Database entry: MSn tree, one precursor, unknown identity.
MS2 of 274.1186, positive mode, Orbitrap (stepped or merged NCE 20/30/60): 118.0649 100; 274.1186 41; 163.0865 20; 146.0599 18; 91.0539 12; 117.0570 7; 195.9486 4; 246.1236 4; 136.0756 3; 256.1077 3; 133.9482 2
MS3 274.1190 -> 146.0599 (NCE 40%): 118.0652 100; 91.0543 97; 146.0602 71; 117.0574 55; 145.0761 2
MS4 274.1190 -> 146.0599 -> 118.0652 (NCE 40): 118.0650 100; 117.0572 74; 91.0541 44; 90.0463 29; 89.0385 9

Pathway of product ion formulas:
C14H16N3O3+ -(C5H8N2O2)-> C9H8NO+ -(CO)-> C8H8N+
Adduct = [M+H]+
Formula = C14H15N3O3
Smiles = O=C1CCC(NC(=O)C2CCc3cccnc32)C(=O)N1
